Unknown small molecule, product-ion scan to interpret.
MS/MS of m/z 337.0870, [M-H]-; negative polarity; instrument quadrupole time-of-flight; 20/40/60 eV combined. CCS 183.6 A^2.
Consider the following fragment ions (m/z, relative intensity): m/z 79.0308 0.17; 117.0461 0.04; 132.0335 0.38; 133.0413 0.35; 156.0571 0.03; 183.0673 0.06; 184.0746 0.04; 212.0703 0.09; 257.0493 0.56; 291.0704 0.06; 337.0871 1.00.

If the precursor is [M-H]-, then M = 337.0870 + 1.0073 = 338.0943 Da.
Formula: C18H15ClN4O, +2.5 ppm, RDBE 13 (one of 95 candidates at 10 ppm).
Peak-by-peak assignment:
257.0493 C14H10ClN2O-, loss of C4H4N2
212.0703 C11H8N4O-, loss of C7H6Cl
183.0673 C10H7N4-, loss of C8H7ClO
133.0413 C7H5N2O-, loss of C11H9ClN2
79.0308 C4H3N2-, loss of C14H11ClN2O
Everything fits O=C(Nc1ccccc1NCc1ccc(Cl)cc1)c1ccnnc1, a C18H15ClN4O molecule.
